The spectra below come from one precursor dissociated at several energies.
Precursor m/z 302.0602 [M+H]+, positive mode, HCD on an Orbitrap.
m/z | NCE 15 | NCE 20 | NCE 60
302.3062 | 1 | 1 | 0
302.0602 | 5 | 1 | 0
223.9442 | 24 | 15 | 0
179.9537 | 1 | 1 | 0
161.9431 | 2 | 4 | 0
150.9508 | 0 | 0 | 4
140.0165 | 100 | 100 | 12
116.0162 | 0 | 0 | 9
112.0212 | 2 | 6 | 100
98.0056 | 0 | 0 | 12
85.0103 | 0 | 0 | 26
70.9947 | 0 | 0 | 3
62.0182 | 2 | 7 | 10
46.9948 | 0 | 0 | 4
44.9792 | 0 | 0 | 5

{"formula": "C14H11N3O3S", "smiles": "C(Cc1cscn1)c1nc(-c2ccc3c(c2)OCO3)no1"}
